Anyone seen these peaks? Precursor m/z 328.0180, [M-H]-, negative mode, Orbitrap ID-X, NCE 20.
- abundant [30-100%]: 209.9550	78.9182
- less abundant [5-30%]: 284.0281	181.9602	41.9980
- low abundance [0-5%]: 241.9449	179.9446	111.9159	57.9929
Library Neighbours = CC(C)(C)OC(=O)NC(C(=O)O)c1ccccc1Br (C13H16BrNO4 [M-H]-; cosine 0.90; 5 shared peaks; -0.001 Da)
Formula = C13H16BrNO4
Fragments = 284.0281 C12H15BrNO2-, 209.9550 C8H5BrNO-, 181.9602 C7H5BrN-, 78.9182 Br-, 41.9980 CNO-
Diagnostic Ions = 78.9182 = bromide, 41.9980 = cyanate
Smiles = CC(C)(C)OC(=O)NC(C(=O)O)c1ccc(Br)cc1
